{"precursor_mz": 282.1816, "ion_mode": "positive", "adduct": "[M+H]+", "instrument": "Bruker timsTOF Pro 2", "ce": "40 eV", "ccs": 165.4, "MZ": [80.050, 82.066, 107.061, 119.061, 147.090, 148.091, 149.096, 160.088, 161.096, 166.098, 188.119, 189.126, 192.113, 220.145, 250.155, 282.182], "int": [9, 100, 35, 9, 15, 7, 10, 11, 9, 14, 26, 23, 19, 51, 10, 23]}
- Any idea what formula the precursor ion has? C14H24N3O3+
- Peak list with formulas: 250.155 C13H20N3O2+; 220.145 C12H18N3O+; 192.113 C10H14N3O+; 188.119 C11H14N3+; 166.098 C8H12N3O+; 160.088 C9H10N3+; 107.061 C6H7N2+; 82.066 C5H8N+
- Formula: C14H23N3O3
- Equivalents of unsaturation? 5
- Structure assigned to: 2-({1-[2-(methoxymethyl)-6-methylpyrimidin-4-yl]piperidin-3-yl}oxy)ethan-1-ol
- Deduced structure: c1(COC)nc(C)cc(N2CCCC(OCCO)C2)n1
